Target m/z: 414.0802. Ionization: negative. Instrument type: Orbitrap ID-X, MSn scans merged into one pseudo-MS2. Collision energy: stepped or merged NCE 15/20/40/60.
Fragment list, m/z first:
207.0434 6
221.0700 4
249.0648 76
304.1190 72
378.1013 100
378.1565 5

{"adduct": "[M+Cl]-", "neutral_losses": "ClH (hydrogen chloride) to 378.1013", "formula": "C19H17N5O2S", "smiles": "N#Cc1c(N)nc(SCC(N)=O)c(C#N)c1-c1ccc(OCC2CC2)cc1", "name": "BAY 60-6583"}
